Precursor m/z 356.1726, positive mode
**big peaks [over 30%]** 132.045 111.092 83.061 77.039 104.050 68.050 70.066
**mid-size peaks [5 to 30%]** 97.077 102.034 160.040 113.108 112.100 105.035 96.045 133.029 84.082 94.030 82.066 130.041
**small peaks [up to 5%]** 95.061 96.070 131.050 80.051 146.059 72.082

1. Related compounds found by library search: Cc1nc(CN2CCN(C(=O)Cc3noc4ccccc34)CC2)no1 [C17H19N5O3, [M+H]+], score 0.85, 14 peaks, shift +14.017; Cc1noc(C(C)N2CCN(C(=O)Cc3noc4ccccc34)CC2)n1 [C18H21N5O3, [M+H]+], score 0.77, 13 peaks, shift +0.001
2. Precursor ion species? [M+NH4]+
3. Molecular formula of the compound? C18H18N4O3
4. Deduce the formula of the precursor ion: C18H22N5O3+
5. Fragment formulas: 160.040 C9H6NO2+; 132.045 C8H6NO+; 104.050 C7H6N+; 102.034 C7H4N+; 77.039 C6H5+
6. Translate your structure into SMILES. CN(C)C(=O)c1cccc(NC(=O)Cn2c(=O)[nH]c3ccccc32)c1
7. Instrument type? Bruker timsTOF Pro 2
8. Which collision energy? 60 eV
